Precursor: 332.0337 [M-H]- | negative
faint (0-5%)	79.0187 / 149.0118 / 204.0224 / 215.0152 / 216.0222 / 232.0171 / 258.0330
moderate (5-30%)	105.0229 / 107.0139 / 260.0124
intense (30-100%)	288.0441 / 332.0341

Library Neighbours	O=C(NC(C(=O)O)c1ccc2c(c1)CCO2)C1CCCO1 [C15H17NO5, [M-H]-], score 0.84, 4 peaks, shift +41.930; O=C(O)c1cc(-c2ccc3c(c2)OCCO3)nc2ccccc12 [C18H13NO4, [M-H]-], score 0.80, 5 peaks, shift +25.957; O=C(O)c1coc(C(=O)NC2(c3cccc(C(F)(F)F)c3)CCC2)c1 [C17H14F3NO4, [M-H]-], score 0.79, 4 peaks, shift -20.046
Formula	C16H12ClNO5
Rdbe	11
Smiles	O=C(Nc1cc(Cl)ccc1C(=O)O)c1ccc2c(c1)OCCO2
Name	4-chloro-2-(2,3-dihydro-1,4-benzodioxine-6-amido)benzoic acid
Instrument	Bruker timsTOF Pro 2
Collision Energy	20/40/60 eV combined
Ccs	177.5
